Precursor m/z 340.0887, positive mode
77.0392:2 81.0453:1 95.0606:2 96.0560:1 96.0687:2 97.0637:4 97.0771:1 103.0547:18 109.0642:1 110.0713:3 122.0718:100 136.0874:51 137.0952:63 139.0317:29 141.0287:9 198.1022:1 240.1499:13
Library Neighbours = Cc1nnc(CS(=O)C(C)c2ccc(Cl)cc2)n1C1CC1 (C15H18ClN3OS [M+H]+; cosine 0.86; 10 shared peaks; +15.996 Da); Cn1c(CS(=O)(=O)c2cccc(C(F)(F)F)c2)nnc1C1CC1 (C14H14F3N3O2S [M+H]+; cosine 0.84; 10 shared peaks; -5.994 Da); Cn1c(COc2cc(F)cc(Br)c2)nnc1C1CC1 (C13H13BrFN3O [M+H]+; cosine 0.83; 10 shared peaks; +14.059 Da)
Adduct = [M+H]+
Neutral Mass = 339.0808
Candidate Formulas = C15H18ClN3O2S (+1.8 ppm), C21H10FN3O (+1.9 ppm), C12H17Cl2F2N5 (-4.4 ppm), C13H17ClF3N3S (+9.0 ppm), C13H17F3NO4P (-9.7 ppm); 90 CHNOPSFCl formulas within 10 ppm
Formula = C15H18ClN3O2S
Fragments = 136.0874 C7H10N3+, 122.0718 C6H8N3+, 103.0547 C8H7+
Smiles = C1CC1n1c(C)nnc1CS(=O)(=O)C(C)c1ccccc1Cl
Instrument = Bruker timsTOF Pro 2
Collision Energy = 40 eV
Ccs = 170.1
